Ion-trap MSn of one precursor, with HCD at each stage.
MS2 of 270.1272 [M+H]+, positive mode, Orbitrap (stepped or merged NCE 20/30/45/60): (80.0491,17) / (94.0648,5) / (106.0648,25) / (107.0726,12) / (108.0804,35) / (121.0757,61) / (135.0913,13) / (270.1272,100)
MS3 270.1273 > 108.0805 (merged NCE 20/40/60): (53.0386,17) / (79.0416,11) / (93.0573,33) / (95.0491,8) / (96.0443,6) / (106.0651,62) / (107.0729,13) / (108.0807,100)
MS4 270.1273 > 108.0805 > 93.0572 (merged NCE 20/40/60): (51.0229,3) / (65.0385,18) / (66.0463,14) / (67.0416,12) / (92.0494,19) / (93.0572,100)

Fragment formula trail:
C12H20N3O2S+ -(C5H10N2O2S)-> C7H10N+ -(CH3)-> C6H7N+
Candidate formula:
C12H19N3O2S
Structure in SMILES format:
CC(c1cccnc1)N(C)S(=O)(=O)N1CCCC1
